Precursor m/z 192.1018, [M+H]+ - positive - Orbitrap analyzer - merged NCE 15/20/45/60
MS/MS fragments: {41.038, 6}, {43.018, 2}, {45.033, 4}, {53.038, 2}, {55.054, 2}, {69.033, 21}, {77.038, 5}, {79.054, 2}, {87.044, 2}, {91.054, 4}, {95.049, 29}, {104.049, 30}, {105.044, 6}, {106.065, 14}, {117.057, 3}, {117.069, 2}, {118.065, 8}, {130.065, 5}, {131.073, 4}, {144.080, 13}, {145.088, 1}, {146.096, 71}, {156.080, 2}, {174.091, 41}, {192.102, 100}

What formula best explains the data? C11H13NO2
Which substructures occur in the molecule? carboxylic acid, aniline nitrogen, benzene ring, pyrrolidine
Report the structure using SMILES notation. O=C(O)C1CCN(c2ccccc2)C1
